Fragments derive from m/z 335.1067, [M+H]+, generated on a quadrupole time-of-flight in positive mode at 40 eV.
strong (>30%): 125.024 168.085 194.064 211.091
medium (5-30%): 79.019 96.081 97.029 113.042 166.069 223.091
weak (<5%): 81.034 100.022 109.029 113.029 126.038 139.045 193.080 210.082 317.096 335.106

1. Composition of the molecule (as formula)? C16H18N2O4S
2. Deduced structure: Cc1nc(C2CCCC2)sc1C(=O)NCc1ccc(C(=O)O)o1
